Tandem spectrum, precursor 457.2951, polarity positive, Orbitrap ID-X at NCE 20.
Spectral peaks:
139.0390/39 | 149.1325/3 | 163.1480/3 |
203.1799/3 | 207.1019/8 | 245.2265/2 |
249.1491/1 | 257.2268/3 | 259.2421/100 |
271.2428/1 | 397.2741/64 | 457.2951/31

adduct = [M+H]+
formula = C28H40O5
name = Chevalone C
smiles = CC(=O)OC1CCC2(C)C(CCC3(C)C4Cc5c(oc(C)cc5=O)OC4(C)CCC32)C1(C)C
